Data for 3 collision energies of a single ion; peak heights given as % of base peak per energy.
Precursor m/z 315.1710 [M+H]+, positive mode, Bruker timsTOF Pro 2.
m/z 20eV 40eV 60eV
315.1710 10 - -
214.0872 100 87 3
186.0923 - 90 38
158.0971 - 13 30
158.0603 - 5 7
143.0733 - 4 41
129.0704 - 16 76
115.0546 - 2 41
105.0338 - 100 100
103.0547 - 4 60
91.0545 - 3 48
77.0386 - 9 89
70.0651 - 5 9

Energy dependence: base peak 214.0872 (C13H12NO2+) at low CE -> 105.0338 (C7H5O+) at high CE.
{"fragments": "214.0872 C13H12NO2+; 186.0923 C12H12NO+; 158.0971 C11H12N+; 143.0733 C10H9N+; 105.0338 C7H5O+; 77.0386 C6H5+", "formula": "C18H22N2O3", "smiles": "COC1(C)CN(C(=O)CCCc2ncc(-c3ccccc3)o2)C1"}
